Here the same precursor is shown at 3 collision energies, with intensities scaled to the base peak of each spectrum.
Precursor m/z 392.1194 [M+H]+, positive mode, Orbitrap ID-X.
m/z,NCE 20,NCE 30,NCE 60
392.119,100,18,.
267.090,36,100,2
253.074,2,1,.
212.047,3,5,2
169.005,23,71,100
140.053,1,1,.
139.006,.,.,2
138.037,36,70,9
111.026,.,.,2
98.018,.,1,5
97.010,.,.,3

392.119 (C19H23ClN3O2S+) rules the low-energy spectrum, and 169.005 (C8H6ClO2+) rules the high-energy one.
formula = C19H22ClN3O2S
smiles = N1(Cc2nc(C3CC3)cs2)CCN(C(=O)c2cc(Cl)ccc2OC)CC1
